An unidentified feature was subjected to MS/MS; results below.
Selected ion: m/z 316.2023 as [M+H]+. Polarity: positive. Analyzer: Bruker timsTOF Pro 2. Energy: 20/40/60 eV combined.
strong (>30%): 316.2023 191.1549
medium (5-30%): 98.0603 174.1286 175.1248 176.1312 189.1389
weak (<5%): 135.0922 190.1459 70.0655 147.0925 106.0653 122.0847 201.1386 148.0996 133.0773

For [M+H]+ the neutral molecule weighs 316.2023 - 1.0073 = 315.1950.
How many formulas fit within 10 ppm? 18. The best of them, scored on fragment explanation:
C18H25N3O2 +1.1 ppm, 100%
C15H26FN3O3 -2.5 ppm, 85%
C11H22FN9O +6.0 ppm, 100%
C15H29N3O2S -9.6 ppm, 79%
C14H21N9 +9.6 ppm, 80%
Fragment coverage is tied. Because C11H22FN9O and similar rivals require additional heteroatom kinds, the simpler C18H25N3O2 is chosen (+1.1 ppm; RDBE 8).
Observed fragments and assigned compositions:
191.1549 C12H19N2+, loss of C6H7NO2
189.1389 C12H17N2+, loss of C6H9NO2
176.1312 C11H16N2+, loss of C7H10NO2
175.1248 C11H15N2+, loss of C7H11NO2
174.1286 C12H16N+, loss of C6H10N2O2
135.0922 C8H11N2+, loss of C10H15NO2
98.0603 C5H8NO+, loss of C13H18N2O
Interpreted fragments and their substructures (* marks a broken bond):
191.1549 *Nc1cc(N2CCCCC2)ccc1C
189.1389 *Nc1cc(N2CCCCC2)ccc1C
176.1312 *Nc1cc(N2CCCCC2)ccc1*
175.1248 *Nc1cc(N2CCCCC2)ccc1*
Final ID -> Cc1ccc(N2CCCCC2)cc1NC(=O)C1CCCC(=O)N1 | C18H25N3O2
